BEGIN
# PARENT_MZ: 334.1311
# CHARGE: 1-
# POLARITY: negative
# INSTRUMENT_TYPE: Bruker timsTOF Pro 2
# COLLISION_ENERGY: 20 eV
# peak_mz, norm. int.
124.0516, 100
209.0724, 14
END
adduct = [M-H]-
candidate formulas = C18H17N5O2 (+0.5 ppm), C10H22ClN9S (-7.1 ppm), C12H25ClF3N3S (-7.8 ppm), C8H20F3N7O2S (+9.7 ppm); 48 CHNOPSFCl formulas within 10 ppm
formula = C18H17N5O2
rdbe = 13
name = 3-(2-methoxypyrimidin-4-yl)-1-[phenyl(pyridin-4-yl)methyl]urea
smiles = c1cc(C(NC(=O)Nc2ccnc(OC)n2)c2ccccc2)ccn1
